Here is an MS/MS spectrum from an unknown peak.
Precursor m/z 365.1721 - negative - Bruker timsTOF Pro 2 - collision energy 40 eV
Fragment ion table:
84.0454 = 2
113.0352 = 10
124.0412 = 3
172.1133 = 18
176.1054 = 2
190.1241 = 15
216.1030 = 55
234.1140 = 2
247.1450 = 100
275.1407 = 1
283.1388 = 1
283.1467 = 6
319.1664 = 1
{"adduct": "[M+HCOO]-", "precursor_ion": "C18H25N2O6-", "formula": "C17H24N2O4", "smiles": "CC(C)(C)c1ccc(C(=O)NCC(=O)N2CC(O)C(O)C2)cc1"}
